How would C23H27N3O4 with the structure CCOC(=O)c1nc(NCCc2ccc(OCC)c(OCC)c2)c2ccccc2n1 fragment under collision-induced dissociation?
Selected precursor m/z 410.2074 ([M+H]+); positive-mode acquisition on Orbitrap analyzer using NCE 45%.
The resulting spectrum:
m/z (Th): 91.0541 119.0490 137.0595 146.0711 163.0752 165.0908 191.1064 193.1221 250.0973 266.1286 278.0923 307.1314 308.1390 336.1701 338.1859 410.2065
Rel. Int.: 0.08 0.15 0.41 0.08 0.39 0.61 0.32 0.27 0.08 0.06 0.12 0.05 0.09 1.00 0.19 0.05
